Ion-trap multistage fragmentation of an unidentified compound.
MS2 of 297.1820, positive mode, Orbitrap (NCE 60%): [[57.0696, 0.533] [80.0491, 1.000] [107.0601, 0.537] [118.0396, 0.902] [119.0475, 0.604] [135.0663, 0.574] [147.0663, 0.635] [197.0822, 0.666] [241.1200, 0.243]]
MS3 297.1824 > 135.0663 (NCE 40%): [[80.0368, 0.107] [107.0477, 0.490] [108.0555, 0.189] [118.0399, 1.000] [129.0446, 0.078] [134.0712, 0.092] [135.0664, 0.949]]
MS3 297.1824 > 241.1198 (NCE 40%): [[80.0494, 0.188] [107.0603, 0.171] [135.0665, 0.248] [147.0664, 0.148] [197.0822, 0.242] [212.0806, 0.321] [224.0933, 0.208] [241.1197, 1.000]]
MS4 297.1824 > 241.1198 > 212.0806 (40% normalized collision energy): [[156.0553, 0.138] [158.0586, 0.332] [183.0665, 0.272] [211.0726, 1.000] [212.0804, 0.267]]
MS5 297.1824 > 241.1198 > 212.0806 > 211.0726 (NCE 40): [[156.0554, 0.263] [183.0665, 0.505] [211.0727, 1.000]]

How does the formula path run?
C16H21N6+ -(C10H14N2)-> C6H7N4+
C16H21N6+ -(C4H8)-> C12H13N6+ -(C2H5)-> C10H8N6+ -(H)-> C10H7N6+
- Ion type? [M+H]+
- State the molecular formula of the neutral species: C16H20N6
- Deduced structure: CC(C)Cn1ncc(Nc2ncnc3[nH]ccc23)c1C1CC1
